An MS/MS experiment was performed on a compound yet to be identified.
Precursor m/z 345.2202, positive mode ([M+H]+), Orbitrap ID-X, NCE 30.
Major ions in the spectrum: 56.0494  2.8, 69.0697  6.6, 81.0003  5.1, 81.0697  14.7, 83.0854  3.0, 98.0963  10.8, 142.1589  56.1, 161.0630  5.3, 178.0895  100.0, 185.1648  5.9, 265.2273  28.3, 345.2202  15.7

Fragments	265.2273 C16H29N2O+; 178.0895 C7H16NO2S+; 142.1589 C9H20N+
Formula	C17H32N2O3S
Smiles	CC1CCCCC1CCNC(=O)NC1CCCC(S(C)(=O)=O)C1
